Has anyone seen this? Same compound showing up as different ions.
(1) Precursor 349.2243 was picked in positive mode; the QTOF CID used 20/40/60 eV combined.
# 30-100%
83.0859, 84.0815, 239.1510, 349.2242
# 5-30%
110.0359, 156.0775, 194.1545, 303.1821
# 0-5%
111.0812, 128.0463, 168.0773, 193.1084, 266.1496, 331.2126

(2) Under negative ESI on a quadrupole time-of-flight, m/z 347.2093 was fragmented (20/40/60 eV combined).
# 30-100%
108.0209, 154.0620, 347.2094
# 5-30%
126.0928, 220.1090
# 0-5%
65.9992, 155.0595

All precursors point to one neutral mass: 348.2170 from 349.2243 as [M+H]+, 348.2166 from 347.2093 as [M-H]-.
1. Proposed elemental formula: C18H28N4O3
2. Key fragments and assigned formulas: from the [M-H]- precursor, 220.1090 C11H14N3O2-, 154.0620 C6H8N3O2-, 126.0928 C7H12NO-, 108.0209 C4H2N3O-
3. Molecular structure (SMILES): CCOC(=O)c1c[nH]n(C2CCN(C(=O)C3CCCCC3)CC2)c1=N
